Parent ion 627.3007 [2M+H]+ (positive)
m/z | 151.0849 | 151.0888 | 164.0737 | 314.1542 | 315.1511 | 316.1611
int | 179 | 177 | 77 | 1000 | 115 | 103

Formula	C14H23N3O3S
Rdbe	5
Groups	amide, sulfone, pyrazole
Smiles	CC(C)Cn1cc(C(=O)N2CCC(C)S(=O)(=O)CC2)cn1
Instrument	Bruker timsTOF Pro 2
Collision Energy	40 eV
Ccs	232.2
